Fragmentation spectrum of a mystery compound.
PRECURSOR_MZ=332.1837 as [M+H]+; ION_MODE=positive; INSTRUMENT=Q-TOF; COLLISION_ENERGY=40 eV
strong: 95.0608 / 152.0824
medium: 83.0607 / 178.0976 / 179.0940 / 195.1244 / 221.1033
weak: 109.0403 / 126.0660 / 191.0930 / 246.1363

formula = C15H21N7O2
smiles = COc1ccnc(N2CCN(C(=O)NCc3cnn(C)c3)CC2)n1
name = 4-(4-methoxypyrimidin-2-yl)-N-[(1-methyl-1H-pyrazol-4-yl)methyl]piperazine-1-carboxamide
